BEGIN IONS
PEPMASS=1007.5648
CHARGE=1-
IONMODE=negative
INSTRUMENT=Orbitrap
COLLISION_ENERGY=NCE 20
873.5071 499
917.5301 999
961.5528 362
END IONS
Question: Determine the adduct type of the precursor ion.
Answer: [M+HCOO]-
Question: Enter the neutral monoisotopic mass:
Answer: 962.5661
Question: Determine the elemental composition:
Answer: C43H74N14O11
Question: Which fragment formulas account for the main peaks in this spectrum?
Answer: 917.5301 C41H69N14O10-, 873.5071 C39H65N14O9-
Question: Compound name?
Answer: PMBN
Question: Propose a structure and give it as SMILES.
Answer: CC(C)CC1NC(=O)C(Cc2ccccc2)NC(=O)C(CCN)NC(=O)C(NC(=O)C(CCN)NC(=O)C(N)C(C)O)CCNC(=O)C(C(C)O)NC(=O)C(CCN)NC(=O)C(CCN)NC1=O
